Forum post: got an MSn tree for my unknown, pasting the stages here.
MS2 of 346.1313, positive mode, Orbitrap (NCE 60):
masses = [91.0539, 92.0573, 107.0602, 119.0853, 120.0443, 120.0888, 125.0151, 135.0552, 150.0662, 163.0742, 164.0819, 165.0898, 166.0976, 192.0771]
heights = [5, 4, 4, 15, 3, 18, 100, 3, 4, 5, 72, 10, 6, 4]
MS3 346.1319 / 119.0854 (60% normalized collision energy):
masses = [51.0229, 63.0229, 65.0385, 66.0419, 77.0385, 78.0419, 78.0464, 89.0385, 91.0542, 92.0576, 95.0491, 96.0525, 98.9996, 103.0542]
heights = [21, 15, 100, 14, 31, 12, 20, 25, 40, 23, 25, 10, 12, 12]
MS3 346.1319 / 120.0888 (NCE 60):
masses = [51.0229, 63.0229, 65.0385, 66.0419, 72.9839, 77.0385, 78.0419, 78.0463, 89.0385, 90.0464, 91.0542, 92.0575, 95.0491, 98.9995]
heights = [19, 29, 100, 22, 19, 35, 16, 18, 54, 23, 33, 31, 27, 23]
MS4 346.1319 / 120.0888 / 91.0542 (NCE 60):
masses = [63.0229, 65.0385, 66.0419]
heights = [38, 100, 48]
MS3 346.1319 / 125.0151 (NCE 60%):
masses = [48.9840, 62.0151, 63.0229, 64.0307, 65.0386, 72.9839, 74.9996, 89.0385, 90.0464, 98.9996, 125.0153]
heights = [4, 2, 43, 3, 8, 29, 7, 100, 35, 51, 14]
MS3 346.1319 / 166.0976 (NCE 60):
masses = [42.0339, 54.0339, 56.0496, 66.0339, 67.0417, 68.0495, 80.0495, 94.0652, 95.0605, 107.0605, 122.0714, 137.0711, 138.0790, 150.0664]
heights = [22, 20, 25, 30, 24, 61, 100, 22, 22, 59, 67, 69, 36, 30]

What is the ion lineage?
C18H21ClN3O2+, minus C9H10ClN3O2 gives C9H11+
C18H21ClN3O2+, minus C11H15N3O2 gives C7H6Cl+
C18H21ClN3O2+, minus C10H9ClO gives C8H12N3O+
1. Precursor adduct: [M+H]+
2. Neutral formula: C18H20ClN3O2
3. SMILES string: CC(Cc1cccc(Cl)c1)C(=O)N1CCc2nn(C)c(=O)cc2C1
